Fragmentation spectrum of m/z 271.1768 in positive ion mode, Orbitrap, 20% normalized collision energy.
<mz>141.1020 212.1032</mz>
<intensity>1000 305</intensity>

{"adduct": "[M+H]+", "formula": "C12H22N4O3", "rdbe": "4", "smiles": "CC(C)NC(=O)NC(=O)C(C)N(C)C1CCNC1=O"}
